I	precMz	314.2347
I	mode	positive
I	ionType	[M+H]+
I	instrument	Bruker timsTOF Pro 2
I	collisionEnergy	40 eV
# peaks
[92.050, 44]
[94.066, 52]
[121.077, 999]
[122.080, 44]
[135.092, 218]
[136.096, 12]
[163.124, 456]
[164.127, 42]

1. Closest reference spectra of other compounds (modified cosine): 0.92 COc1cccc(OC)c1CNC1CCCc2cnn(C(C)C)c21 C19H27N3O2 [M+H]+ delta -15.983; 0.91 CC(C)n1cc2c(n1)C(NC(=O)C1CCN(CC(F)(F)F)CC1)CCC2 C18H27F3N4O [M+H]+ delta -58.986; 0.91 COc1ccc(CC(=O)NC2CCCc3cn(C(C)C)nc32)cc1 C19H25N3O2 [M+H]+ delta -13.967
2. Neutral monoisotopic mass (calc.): 313.2266
3. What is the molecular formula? C18H27N5
4. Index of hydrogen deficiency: 8
5. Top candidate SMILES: CC(C)n1ncc2c1C(NCc1cccnc1N(C)C)CCC2
